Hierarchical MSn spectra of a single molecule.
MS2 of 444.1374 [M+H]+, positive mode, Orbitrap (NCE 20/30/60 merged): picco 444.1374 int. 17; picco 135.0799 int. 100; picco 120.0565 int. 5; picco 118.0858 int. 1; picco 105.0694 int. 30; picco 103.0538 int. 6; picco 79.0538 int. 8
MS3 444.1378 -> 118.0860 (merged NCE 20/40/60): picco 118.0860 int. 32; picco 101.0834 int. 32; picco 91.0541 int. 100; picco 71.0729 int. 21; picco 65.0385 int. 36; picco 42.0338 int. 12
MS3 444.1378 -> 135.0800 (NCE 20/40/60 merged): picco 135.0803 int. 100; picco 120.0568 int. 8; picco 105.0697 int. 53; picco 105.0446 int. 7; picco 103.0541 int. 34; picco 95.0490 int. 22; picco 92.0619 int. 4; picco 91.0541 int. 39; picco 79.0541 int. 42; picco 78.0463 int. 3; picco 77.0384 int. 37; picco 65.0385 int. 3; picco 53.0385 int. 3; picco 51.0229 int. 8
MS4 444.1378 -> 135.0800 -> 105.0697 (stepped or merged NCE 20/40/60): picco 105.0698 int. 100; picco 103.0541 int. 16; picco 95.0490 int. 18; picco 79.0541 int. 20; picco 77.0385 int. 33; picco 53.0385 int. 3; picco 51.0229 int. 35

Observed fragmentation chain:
C25H22N3O3S+ -(C16H11N3O2S)-> C9H11O+ -(CH2O)-> C8H9+
What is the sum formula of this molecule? C25H21N3O3S. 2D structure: c1(=O)c2ccccc2n(C)c2nc(-c3cccs3)n(CCc3ccc(OC)cc3)c(=O)c12.
